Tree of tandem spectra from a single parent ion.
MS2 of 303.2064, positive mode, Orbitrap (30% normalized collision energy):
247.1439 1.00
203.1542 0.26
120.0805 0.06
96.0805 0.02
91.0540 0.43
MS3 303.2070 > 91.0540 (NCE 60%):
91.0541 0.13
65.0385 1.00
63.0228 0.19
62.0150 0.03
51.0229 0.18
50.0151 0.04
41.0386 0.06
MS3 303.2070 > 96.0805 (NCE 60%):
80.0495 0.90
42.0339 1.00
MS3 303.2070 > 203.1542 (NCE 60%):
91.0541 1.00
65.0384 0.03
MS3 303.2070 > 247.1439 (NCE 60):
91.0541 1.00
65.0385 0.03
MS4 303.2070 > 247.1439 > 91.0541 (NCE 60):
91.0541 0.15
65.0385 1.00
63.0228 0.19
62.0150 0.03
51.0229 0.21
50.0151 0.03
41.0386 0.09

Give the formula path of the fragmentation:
C18H27N2O2+ -(C11H20N2O2)-> C7H7+
C18H27N2O2+ -(C12H17NO2)-> C6H10N+
C18H27N2O2+ -(C5H8O2)-> C13H19N2+
C18H27N2O2+ -(C4H8)-> C14H19N2O2+ -(C7H12N2O2)-> C7H7+
Question: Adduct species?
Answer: [M+H]+
Question: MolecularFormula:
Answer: C18H26N2O2
Question: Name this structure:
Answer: tert-butyl 2-benzyl-2,6-diazaspiro[3.4]octane-6-carboxylate
Question: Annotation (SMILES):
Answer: CC(C)(C)OC(=O)N1CCC2(CN(Cc3ccccc3)C2)C1
